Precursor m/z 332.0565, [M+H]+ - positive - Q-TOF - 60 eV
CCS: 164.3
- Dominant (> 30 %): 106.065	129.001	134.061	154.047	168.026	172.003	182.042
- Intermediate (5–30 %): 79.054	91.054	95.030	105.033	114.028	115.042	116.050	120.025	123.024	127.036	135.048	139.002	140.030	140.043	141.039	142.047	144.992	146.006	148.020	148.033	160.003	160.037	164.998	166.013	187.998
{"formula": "C14H12F3NO3S", "smiles": "Cc1occc1S(=O)CC(=O)Nc1ccccc1C(F)(F)F"}
